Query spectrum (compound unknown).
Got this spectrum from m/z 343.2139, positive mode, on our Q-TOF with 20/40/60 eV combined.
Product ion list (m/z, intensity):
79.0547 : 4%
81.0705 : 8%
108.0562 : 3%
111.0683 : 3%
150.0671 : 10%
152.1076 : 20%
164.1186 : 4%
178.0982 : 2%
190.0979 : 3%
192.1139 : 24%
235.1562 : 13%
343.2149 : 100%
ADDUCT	[M+H]+
FORMULA	C19H26N4O2
SMILES	O=C(C1CC1C1CC1)N1CCOC(c2ccnc(N3CCCC3)n2)C1
NAME	4-{[1,1'-bi(cyclopropane)]-2-carbonyl}-2-[2-(pyrrolidin-1-yl)pyrimidin-4-yl]morpholine
